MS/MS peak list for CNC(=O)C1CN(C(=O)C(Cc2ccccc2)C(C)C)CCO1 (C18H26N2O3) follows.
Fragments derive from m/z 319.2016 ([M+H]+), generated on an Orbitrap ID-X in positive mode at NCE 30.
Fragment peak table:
-----
#1 86.0597;55
#2 91.0539;936
#3 105.0695;891
#4 145.0968;999
#5 147.1165;221
-----
